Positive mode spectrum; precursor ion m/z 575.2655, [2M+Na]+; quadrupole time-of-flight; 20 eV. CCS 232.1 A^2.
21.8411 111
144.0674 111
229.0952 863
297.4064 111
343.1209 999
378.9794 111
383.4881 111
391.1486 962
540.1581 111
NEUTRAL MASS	276.1386
FORMULA	C14H17FN4O
PRECURSOR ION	C28H34F2N8NaO2+
